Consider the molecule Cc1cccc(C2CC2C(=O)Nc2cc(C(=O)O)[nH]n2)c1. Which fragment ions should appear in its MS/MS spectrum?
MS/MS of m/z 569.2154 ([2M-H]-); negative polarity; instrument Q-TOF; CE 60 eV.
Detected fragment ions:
174.0926	100% C11H12NO-
199.0879	95%
240.1149	28% C14H14N3O-
65.0159	14% C3HN2-
131.0864	12% C10H11-
108.0202	11% C4H2N3O-
157.0657	3% C11H9O-
198.0911	3%
Ion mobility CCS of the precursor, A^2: 238.1
